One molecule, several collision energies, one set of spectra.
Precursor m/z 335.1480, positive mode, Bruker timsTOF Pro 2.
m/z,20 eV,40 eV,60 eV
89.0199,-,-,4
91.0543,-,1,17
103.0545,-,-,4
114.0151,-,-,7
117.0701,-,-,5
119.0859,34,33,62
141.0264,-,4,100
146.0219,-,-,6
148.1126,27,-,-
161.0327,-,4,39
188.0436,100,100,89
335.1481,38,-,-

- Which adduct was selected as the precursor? [M+H]+
- Top-ranked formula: C17H17F3N4
- Which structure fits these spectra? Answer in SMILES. Cc1cc(C)cc(CNCc2nnc3ccc(C(F)(F)F)cn23)c1
